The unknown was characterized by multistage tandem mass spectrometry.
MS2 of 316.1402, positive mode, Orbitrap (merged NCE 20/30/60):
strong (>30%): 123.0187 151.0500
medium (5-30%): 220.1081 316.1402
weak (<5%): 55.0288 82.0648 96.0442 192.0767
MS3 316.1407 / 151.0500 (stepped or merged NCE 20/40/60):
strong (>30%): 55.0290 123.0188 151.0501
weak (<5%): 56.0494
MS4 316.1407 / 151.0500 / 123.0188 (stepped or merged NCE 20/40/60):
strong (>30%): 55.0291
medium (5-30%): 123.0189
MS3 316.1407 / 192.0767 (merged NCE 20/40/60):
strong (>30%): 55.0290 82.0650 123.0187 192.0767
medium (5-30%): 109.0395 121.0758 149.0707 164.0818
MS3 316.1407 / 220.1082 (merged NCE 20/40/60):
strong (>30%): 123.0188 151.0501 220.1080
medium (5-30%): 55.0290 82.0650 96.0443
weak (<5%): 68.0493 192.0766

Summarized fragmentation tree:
C15H18N5O3+, minus C8H11N3O gives C7H7N2O2+, minus C2H4 gives C5H3N2O2+
C15H18N5O3+, minus C6H8N2O gives C9H10N3O2+
C15H18N5O3+, minus C4H4N2O gives C11H14N3O2+
{"adduct": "[M+H]+", "formula": "C15H17N5O3", "smiles": "O=C(c1cnn2c1OCCC2)N1CCC(Oc2cccnn2)C1"}
